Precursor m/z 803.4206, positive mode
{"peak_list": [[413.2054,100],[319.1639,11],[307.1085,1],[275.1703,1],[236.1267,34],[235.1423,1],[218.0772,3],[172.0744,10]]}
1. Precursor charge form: [2M+Na]+
2. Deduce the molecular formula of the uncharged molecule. C21H30N2O5
3. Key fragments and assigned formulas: 413.2054 C21H30N2NaO5+; 319.1639 C15H24N2NaO4+; 172.0744 C9H11NNaO+
4. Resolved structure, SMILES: CC(C)(C)C(=O)N1CCC(C(=O)NC(C)(COc2ccccc2)C(=O)O)CC1
5. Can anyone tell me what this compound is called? 2-{[1-(2,2-dimethylpropanoyl)piperidin-4-yl]formamido}-2-methyl-3-phenoxypropanoic acid
6. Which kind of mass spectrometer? Bruker timsTOF Pro 2
7. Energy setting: 60 eV
8. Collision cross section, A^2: 278.6
